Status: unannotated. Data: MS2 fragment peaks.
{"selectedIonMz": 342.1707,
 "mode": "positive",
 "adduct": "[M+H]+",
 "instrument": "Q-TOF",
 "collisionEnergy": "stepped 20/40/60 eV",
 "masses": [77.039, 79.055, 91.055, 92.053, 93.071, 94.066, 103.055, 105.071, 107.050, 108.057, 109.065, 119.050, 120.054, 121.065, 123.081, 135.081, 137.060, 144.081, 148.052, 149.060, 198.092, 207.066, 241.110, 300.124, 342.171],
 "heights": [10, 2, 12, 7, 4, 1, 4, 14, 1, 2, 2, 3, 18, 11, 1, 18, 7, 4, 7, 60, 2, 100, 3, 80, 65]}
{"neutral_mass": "341.1627", "precursor_ion": "C20H24NO4+", "fragments": "300.124 C17H18NO4+; 207.066 C11H11O4+; 149.060 C9H9O2+", "neutral_losses": "C3H6 (propene) to 300.124", "diagnostic_ions": "91.055 = benzyl/tropylium, 77.039 = phenyl", "formula": "C20H23NO4", "rdbe": "10", "groups": "carboxylic acid, amide, benzene ring", "smiles": "c1ccc(NC(=O)c2cc(C)c(OCC(=O)O)c(C)c2)c(C(C)C)c1", "name": "2-(2,6-dimethyl-4-{[2-(propan-2-yl)phenyl]carbamoyl}phenoxy)acetic acid"}
